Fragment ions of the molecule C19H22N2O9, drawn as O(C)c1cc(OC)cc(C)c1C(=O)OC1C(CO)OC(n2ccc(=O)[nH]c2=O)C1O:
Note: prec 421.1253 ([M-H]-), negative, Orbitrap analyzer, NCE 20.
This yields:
195.0656:100; 151.0762:15; 111.0199:9; 41.9982:8; 225.0510:7; 182.0453:6; 378.1176:4
